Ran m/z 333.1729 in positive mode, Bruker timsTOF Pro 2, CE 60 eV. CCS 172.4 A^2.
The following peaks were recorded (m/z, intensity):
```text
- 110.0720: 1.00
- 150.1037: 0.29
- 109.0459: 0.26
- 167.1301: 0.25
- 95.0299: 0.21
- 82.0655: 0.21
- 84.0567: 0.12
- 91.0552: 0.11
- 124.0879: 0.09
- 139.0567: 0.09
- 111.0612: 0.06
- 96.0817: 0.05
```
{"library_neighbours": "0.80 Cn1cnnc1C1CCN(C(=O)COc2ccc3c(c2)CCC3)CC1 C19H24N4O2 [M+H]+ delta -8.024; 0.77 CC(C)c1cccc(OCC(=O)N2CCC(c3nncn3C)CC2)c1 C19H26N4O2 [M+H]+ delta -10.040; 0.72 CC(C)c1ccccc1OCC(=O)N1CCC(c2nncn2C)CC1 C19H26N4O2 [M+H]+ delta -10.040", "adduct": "[M+H]+", "candidate_formulas": "C17H21FN4O2 (+2.3 ppm), C10H26F2N6S2 (+8.4 ppm), C15H20F4N4 (+9.7 ppm), C19H24O5 (+9.8 ppm); 42 CHNOPSFCl formulas within 10 ppm", "formula": "C17H21FN4O2", "fragments": "139.0567 C8H8FO+; 111.0612 C7H8F+; 109.0459 C7H6F+; 96.0817 C6H10N+; 95.0299 C6H4F+; 84.0567 C3H6N3+; 82.0655 C5H8N+", "diagnostic_ions": "109.0459 = fluorobenzyl", "smiles": "CC(Oc1cccc(F)c1)C(=O)N1CCC(c2nncn2C)CC1"}
